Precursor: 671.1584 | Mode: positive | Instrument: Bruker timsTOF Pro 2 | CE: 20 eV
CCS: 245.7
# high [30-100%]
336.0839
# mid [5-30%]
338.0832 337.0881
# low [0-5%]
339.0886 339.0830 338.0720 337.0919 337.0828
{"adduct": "[2M+H]+", "formula": "C15H17N3O2S2"}
